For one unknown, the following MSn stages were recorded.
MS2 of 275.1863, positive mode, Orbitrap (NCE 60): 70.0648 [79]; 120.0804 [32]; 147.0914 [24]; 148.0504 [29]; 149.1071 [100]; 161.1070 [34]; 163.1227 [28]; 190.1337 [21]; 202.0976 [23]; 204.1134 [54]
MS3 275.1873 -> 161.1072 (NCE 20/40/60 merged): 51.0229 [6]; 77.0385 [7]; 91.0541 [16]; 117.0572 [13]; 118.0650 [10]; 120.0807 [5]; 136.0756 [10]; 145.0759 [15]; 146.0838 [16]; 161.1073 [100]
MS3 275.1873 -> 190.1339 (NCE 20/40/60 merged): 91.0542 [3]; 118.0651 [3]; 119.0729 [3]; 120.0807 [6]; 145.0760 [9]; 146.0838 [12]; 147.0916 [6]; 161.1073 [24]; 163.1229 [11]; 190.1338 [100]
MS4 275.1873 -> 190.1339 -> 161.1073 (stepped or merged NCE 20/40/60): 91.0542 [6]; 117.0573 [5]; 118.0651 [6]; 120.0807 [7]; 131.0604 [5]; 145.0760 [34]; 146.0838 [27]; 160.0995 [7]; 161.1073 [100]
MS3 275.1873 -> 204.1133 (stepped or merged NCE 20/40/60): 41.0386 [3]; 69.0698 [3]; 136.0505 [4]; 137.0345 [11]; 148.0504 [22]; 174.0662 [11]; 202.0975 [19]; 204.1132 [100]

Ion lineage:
C15H23N4O+ -(C5H10N2O)-> C10H13N2+
C15H23N4O+ -(C4H7NO)-> C11H16N3+ -(CH3N)-> C10H13N2+
C15H23N4O+ -(C4H9N)-> C11H14N3O+
Q: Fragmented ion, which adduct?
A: [M+H]+
Q: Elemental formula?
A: C15H22N4O
Q: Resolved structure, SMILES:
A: CN(C)c1nccc2c1CN(CC(=O)NCC=C)CC2
